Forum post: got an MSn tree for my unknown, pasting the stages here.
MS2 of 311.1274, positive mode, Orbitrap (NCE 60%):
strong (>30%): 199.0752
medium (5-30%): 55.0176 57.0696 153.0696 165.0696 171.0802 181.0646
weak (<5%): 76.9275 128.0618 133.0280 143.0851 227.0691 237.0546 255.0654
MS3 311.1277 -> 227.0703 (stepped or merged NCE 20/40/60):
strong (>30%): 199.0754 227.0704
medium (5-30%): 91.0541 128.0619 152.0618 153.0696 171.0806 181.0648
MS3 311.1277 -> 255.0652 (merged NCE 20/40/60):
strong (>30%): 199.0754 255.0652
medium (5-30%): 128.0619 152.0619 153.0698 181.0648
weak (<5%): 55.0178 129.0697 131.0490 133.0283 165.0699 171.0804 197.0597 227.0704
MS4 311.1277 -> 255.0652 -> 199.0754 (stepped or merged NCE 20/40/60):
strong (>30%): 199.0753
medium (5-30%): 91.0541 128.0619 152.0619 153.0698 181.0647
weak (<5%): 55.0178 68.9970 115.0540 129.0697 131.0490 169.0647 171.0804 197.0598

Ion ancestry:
C19H19O4+ -(C5H8O)-> C14H11O3+
C19H19O4+ -(C4H8)-> C15H11O4+ -(C2O2)-> C13H11O2+
Adduct	[M+H]+
Formula	C19H18O4
Smiles	CCCCOc1ccc(-c2cc3ccc(O)cc3oc2=O)cc1
